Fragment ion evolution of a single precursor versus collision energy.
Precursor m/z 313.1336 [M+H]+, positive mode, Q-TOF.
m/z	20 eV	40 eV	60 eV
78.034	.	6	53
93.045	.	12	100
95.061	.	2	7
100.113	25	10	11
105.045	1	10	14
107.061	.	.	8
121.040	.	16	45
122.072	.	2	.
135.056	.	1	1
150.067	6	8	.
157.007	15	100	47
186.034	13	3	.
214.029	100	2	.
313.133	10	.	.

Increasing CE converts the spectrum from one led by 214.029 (C7H8N3O3S+) to one led by 93.045 (C5H5N2+).
Question: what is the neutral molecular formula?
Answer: C13H20N4O3S
Question: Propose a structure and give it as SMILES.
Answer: CC1CCCN(S(=O)(=O)NCC(=O)Nc2ccccn2)C1
